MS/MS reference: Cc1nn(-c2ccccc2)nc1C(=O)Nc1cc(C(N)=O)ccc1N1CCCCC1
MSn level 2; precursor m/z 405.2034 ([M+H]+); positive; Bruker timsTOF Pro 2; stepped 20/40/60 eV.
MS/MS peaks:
INTENSE [above 30% of base peak]: 186.0670	405.2044
MODERATE [5-30%]: 117.0452	388.1770	214.0978	203.1181	77.0385	172.0883	103.0546	218.1288	175.1233
FAINT [below 5%]: 173.1043
